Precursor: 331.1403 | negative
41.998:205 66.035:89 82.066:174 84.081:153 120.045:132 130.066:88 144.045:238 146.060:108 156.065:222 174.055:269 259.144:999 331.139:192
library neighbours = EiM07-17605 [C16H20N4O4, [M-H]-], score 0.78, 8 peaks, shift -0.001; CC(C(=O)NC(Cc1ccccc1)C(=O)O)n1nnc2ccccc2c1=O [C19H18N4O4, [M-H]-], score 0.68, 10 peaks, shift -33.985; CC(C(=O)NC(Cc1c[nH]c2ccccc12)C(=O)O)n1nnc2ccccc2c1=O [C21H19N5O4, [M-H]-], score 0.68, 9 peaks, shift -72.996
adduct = [M-H]-
candidate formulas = C13H24ClF3N2O2 (-0.8 ppm), C12H25FO9 (-2.1 ppm), C16H20N4O4 (-2.6 ppm), C15H28Cl2F2O (-2.9 ppm), C15H23F2N2O2P (+3.2 ppm); 23 CHNOPSFCl formulas within 5 ppm
formula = C16H20N4O4
smiles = CC(C)CC(NC(=O)C(C)n1nnc2ccccc2c1=O)C(=O)O
instrument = Orbitrap ID-X, MSn scans merged into one pseudo-MS2
collision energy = NCE 15/20/40/60 merged
